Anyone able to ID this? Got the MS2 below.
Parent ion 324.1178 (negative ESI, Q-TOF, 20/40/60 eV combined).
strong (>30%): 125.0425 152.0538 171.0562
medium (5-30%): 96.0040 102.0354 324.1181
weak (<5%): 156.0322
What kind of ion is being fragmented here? [M-H]-
Loss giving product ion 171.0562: C8H11NS
Top-ranked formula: C18H19N3OS
Write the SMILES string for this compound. CC(NC(=O)c1scnc1C1CCCC1)c1ccc(C#N)cc1
What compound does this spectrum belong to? N-[1-(4-cyanophenyl)ethyl]-4-cyclopentyl-1,3-thiazole-5-carboxamide
